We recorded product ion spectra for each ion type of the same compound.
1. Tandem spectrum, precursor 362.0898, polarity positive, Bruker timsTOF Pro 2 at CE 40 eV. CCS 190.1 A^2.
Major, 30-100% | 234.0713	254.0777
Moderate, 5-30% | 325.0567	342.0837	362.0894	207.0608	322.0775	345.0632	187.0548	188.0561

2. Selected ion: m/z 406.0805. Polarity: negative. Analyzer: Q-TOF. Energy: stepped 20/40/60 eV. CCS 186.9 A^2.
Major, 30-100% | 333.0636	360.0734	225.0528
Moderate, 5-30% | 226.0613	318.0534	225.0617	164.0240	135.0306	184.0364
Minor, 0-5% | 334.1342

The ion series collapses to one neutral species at 361.0825 from 362.0898 as [M+H]+; 361.0823 from 406.0805 as [M+HCOO]-.
Give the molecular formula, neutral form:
C13H14F3N5O2S
Top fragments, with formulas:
from the [M+H]+ precursor, 345.0632 C13H12F3N4O2S+, 342.0837 C13H14F2N5O2S+, 325.0567 C13H11F2N4O2S+, 322.0775 C13H13FN5O2S+
Top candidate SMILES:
CN(C)S(=O)(=O)c1cnn(-c2ccc(C(=N)N)c(C(F)(F)F)c2)c1
